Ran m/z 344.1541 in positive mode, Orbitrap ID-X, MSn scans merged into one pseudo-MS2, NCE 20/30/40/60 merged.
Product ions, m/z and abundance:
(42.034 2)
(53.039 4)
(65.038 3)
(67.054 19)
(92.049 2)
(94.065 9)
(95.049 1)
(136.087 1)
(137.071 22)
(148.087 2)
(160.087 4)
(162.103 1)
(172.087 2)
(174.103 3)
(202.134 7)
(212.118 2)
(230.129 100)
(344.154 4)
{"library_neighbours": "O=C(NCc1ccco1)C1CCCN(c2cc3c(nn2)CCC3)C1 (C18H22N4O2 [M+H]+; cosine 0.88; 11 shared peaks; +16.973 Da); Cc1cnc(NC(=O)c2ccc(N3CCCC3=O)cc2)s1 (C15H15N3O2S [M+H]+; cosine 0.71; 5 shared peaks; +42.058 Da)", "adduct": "[M+H]+", "formula": "C17H21N5OS", "rdbe": "10", "smiles": "Cc1csc(NC(=O)C2CCCN(c3cc4c(nn3)CCC4)C2)n1"}
